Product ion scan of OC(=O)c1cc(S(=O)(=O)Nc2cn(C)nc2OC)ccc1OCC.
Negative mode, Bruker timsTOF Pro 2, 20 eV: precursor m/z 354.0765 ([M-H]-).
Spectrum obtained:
30-100% at m/z 266.0604 / 282.0553.
5-30% at m/z 141.0015 / 310.0866 / 234.0340 / 168.9963 / 139.9942.
0-5% at m/z 251.0375 / 295.0639 / 155.9887 / 190.0299.
Ion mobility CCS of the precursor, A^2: 181.8
